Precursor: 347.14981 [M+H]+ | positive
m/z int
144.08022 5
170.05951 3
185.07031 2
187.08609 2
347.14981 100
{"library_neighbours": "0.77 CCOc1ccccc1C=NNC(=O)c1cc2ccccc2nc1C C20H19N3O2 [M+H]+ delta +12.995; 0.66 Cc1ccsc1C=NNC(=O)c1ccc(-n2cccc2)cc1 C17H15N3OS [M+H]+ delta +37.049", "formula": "C20H18N4O2", "smiles": "CC(=O)Nc1ccc(C=NNC(=O)c2cc3ccccc3nc2C)cc1", "instrument": "Orbitrap ID-X", "collision_energy": "20% (normalized)"}
